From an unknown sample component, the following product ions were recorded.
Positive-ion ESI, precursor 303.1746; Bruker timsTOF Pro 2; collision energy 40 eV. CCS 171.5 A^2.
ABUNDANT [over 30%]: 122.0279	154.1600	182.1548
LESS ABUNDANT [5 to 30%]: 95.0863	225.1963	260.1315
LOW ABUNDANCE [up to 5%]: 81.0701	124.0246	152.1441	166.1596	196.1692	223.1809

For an [M+H]+ ion, the uncharged species has mass 303.1746 - 1.0073 = 302.1673 Da.
Formula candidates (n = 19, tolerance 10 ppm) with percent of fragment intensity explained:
C12H20F2N6O +2.2 ppm, 97%
C14H26N2O3S +3.0 ppm, 99%
C12H23FN6S -5.2 ppm, 95%
C15H19FN6 +6.0 ppm, 95%
C11H22N6O4 -9.7 ppm, 70%
The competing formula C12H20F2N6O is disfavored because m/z 225.1963, explained by C14H26N2O3S as C13H25N2O+, is not a subformula ion of it.
C14H26N2O3S was retained as the molecular formula: +3.0 ppm, RDBE 3, best fragment agreement.
Fragment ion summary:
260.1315 C12H22NO3S+, loss of C2H5N
225.1963 C13H25N2O+, loss of CH2O2S
182.1548 C11H20NO+, loss of C3H7NO2S
154.1600 C10H20N+, loss of C4H7NO3S
122.0279 C3H8NO2S+, loss of C11H19NO
Fragment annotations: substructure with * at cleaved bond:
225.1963 *N(C)CC(=O)N1CCC2(CCCCCC2)C1
182.1548 *C(=O)N1CCC2(CCCCCC2)C1
154.1600 *N1CCC2(CCCCCC2)C1
122.0279 *CN(C)S(C)(=O)=O
All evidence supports C14H26N2O3S with the connectivity CN(CC(=O)N1CCC2(CCCCCC2)C1)S(C)(=O)=O.
